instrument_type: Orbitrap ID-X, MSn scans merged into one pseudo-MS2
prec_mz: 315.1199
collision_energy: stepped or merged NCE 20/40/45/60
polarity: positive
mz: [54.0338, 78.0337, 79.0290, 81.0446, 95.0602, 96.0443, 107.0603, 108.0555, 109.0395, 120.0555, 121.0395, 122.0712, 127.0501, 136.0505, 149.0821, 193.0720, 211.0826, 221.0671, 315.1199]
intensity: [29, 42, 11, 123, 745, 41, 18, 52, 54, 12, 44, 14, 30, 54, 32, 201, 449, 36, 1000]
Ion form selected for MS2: [M+H]+. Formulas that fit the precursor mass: C14H14N6O3 (-0.4 ppm), C14H19F5S (-0.4 ppm), C8H20Cl2N8O (-3.5 ppm), C11H20F2N2O4S (+4.6 ppm); 28 CHNOPSFCl formulas within 5 ppm. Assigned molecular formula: C14H14N6O3. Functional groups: amide; pyridine; imidazole; pyrimidine. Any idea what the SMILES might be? Cn1c(=O)c2c(ncn2CC(=O)Nc2ccncc2)n(C)c1=O.
